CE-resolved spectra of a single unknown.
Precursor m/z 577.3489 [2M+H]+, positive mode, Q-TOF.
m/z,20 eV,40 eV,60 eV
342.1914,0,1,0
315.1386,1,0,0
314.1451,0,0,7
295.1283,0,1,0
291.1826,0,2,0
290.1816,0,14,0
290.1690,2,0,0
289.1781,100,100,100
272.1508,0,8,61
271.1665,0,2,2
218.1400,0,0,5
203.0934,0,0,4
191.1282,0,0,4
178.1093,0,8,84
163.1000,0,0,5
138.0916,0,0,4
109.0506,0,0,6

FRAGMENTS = 289.1781 C14H21N6O+; 272.1508 C14H18N5O+; 178.1093 C8H12N5+
FORMULA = C14H20N6O
SMILES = CC(C)c1nnc2c(NC3CCC(=O)NC3C)nccn12
